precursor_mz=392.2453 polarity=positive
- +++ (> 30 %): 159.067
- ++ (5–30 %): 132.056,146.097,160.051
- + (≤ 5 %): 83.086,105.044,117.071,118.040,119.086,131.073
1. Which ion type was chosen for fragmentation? [M+H]+
2. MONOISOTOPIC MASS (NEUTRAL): 391.2372
3. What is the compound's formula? C23H29N5O
4. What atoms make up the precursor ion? C23H30N5O+
5. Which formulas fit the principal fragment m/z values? 160.051 C8H6N3O+, 159.067 C8H7N4+, 146.097 C10H12N+, 132.056 C7H6N3+
6. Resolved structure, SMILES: Cn1cnc2c(C(=O)NC(CN3CCc4ccccc4C3)C(C)(C)C)ccnc21
7. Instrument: Bruker timsTOF Pro 2
8. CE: 60 eV
9. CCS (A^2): 199.2
